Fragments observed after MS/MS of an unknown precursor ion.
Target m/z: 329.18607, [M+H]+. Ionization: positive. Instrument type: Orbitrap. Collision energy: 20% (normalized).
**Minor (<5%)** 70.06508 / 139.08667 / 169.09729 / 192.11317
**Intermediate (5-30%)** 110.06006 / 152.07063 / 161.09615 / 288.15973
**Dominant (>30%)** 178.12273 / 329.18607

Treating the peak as [M+H]+ leaves a neutral of 329.18607 - 1.0073 = 328.1788 Da.
Candidates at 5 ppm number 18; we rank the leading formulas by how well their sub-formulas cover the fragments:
C19H24N2O3 +0.3 ppm, 95%
C13H25N6O2P +3.5 ppm, 94%
C16H25FN2O4 -3.2 ppm, 89%
C12H24N8OS -1.8 ppm, 85%
With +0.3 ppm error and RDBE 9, C19H24N2O3 fits the fragments better than the alternatives.
Major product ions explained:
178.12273 C11H16NO+, loss of C8H9NO2
161.09615 C11H13O+, loss of C8H12N2O2
152.07063 C8H10NO2+, loss of C11H15NO
110.06006 C6H8NO+, loss of C13H17NO2
70.06508 C4H8N+, loss of C15H17NO3; pyrrolinium (proline/pyrrolidine immonium)
Spectrum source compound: COc1ccc(C2CCN(C(=O)CCc3c(C)noc3C)C2)cc1, C19H24N2O3.
